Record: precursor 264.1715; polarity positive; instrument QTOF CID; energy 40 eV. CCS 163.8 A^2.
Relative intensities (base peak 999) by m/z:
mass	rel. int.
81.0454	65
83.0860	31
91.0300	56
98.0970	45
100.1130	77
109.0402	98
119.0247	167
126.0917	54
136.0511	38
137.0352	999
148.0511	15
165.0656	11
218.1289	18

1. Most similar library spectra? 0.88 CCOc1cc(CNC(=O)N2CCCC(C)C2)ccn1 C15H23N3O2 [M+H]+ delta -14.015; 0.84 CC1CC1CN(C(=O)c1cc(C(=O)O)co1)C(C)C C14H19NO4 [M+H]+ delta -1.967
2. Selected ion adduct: [M+H]+
3. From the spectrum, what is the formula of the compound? C14H21N3O2
4. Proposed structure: CCOc1ncccc1NC(=O)N1CCCCCC1
